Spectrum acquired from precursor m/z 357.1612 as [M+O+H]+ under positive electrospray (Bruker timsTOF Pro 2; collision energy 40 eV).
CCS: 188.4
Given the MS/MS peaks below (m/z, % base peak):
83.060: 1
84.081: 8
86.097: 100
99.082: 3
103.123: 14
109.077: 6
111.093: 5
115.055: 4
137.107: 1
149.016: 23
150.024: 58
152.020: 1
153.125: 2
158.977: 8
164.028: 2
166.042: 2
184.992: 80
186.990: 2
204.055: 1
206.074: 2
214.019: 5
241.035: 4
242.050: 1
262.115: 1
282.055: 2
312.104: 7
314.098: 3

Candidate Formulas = C17H22F2N2O3 (-2.5 ppm), C15H24N4O3S (+6.2 ppm), C12H22F2N4O5 (+9.4 ppm); 44 CHNOPSFCl formulas within 10 ppm
Formula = C17H22F2N2O3
Precursor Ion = C17H23F2N2O4+
Fragments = 115.055 C6H8FO+, 111.093 C6H11N2+, 86.097 C5H12N+, 84.081 C5H10N+
Groups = amide; alcohol; tertiary amine; benzene ring; piperazine
Smiles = C=CCOc1ccccc1C(=O)N1CCN(CC(F)(F)CO)CC1
